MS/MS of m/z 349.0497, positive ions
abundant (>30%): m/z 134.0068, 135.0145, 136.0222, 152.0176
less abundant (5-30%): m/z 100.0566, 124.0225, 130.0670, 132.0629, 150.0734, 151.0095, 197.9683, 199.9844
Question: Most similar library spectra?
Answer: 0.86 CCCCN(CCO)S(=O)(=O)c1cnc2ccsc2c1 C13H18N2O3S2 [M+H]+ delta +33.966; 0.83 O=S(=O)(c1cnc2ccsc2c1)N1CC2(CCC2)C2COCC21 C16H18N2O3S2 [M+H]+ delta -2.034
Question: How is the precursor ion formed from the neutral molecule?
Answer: [M+H]+
Question: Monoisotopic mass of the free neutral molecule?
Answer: 348.0414
Question: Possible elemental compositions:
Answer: C8H16Cl2FN6O2P (-2.6 ppm), C13H14F2N2O3S2 (+3.0 ppm), C8H15ClFN4O6P (+6.5 ppm); 131 CHNOPSFCl formulas within 10 ppm
Question: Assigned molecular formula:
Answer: C13H14F2N2O3S2
Question: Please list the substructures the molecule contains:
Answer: alcohol; sulfonamide; pyridine; piperidine; thiophene
Question: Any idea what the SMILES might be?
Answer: O=S(=O)(c1cnc2ccsc2c1)N1CCC(F)(F)C(CO)C1
Question: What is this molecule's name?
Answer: (4,4-difluoro-1-{thieno[3,2-b]pyridine-6-sulfonyl}piperidin-3-yl)methanol
Question: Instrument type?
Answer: Bruker timsTOF Pro 2
Question: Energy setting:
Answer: 40 eV
Question: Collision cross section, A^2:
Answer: 174.3
